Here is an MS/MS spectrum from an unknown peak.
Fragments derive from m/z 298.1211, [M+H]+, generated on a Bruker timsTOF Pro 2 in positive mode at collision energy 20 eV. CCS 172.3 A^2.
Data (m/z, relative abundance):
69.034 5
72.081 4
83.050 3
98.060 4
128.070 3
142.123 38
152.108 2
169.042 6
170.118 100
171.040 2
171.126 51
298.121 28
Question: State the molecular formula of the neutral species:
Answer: C15H20ClNO3
Question: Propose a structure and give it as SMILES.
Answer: CC(C)(Oc1cccc(Cl)c1)C(=O)NCC1CCOC1
